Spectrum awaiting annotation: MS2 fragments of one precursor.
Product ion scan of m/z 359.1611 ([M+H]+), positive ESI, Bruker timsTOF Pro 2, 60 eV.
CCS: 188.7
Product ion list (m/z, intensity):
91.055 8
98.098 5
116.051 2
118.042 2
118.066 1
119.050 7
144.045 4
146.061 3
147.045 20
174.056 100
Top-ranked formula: C19H22N2O5
Compound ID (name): 1-[3-(5-methyl-1,3-dioxo-2,3-dihydro-1H-isoindol-2-yl)propanamido]cyclohexane-1-carboxylic acid
Enter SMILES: Cc1ccc2c(c1)C(=O)N(CCC(=O)NC1(C(=O)O)CCCCC1)C2=O
